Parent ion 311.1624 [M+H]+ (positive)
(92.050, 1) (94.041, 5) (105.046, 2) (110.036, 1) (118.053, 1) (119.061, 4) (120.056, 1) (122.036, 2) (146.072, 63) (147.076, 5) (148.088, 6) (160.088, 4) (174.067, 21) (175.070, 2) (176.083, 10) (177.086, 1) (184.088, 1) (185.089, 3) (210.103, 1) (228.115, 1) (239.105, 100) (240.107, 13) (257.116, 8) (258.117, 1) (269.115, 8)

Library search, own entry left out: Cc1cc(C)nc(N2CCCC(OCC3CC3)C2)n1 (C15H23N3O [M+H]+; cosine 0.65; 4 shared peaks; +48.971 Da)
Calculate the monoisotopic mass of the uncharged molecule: 310.1542
What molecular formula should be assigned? C16H18N6O
Proposed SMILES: Cc1cc(C(=O)Nc2ccnn2CC2CC2)c2cnn(C)c2n1
Instrument: Bruker timsTOF Pro 2
Collision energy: 40 eV
Collision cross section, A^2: 181.1
